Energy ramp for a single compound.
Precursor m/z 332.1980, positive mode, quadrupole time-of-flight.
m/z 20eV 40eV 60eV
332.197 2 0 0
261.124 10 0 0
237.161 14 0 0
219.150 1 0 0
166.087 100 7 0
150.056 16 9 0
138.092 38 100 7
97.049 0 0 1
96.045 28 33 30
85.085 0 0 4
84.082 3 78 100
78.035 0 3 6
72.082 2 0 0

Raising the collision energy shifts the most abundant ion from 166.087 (C9H12NO2+) to 84.082 (C5H10N+).
Adduct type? [M+H]+. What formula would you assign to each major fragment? 237.161 C13H21N2O2+, 166.087 C9H12NO2+, 150.056 C8H8NO2+, 138.092 C8H12NO+, 96.045 C5H6NO+, 84.082 C5H10N+. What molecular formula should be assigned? C18H25N3O3. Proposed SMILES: C1CCC(NC(=O)CCn2ccccc2=O)(C(=O)NCC2CC2)C1.
